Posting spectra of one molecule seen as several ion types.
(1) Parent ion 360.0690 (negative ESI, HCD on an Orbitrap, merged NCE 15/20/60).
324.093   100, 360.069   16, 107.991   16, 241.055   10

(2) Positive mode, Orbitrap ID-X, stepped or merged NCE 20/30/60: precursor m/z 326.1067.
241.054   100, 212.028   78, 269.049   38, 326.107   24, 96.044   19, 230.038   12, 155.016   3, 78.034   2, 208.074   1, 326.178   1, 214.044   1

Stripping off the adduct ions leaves 325.0996 from 360.0690 as [M+Cl]-, 325.0994 from 326.1067 as [M+H]+.
Which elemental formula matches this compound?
C16H15N5OS
Peak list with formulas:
from the [M+H]+ precursor, 269.049 C13H9N4OS+; 241.054 C12H9N4S+; 230.038 C11H8N3OS+; 212.028 C11H6N3S+; 96.044 C5H6NO+
Deduced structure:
O=C(CNc1nc(-c2ccccn2)nc2sccc12)NC1CC1
